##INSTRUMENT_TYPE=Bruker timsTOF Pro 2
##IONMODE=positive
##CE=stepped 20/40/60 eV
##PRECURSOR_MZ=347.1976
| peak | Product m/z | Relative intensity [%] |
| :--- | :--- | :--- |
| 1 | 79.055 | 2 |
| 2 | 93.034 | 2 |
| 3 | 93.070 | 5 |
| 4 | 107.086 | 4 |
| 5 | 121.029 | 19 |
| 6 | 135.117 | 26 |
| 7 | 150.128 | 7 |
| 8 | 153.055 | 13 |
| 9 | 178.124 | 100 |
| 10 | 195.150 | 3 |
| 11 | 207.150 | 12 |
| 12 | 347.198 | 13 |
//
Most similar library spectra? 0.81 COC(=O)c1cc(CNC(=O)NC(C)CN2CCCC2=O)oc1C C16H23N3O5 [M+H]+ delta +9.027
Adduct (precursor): [M+H]+
Formula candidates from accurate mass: C11H28ClFN6O3 (+2.2 ppm), C19H26N2O4 (+3.1 ppm), C19H27ClN4 (-6.1 ppm), C18H29F2O2P (+8.7 ppm); 38 CHNOPSFCl formulas within 10 ppm
Identify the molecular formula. C19H26N2O4
Propose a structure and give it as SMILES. COC(=O)c1cc(CNC(=O)N2CC3CC4CC(C3)CC2C4)oc1C
